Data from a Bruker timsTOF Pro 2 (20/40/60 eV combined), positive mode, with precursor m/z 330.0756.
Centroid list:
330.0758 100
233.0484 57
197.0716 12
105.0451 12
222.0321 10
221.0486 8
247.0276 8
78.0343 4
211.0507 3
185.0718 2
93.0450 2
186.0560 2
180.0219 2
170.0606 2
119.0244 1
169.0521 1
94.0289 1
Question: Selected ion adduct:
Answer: [M+H]+
Question: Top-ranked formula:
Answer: C15H12ClN5O2
Question: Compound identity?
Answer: N-[2-(2-chlorophenoxy)pyridin-4-yl]-2-(1H-1,2,4-triazol-1-yl)acetamide
Question: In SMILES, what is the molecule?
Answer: O=C(Cn1cncn1)Nc1ccnc(Oc2ccccc2Cl)c1
